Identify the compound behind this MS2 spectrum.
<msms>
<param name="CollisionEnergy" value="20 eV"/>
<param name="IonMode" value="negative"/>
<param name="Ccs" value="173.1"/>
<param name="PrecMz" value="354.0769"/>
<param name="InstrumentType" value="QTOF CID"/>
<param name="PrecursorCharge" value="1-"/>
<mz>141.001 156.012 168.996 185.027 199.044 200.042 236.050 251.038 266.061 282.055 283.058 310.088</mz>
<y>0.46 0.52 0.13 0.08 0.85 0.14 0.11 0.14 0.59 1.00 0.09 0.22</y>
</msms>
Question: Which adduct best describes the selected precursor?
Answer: [M-H]-
Question: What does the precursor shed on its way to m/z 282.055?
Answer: C3H4O2
Question: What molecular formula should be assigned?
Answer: C14H17N3O6S
Question: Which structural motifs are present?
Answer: carboxylic acid, methoxy, aniline nitrogen, sulfonamide, benzene ring, pyrazole
Question: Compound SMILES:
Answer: CCOc1ccc(S(=O)(=O)Nc2cc(OC)n(C)n2)cc1C(=O)O
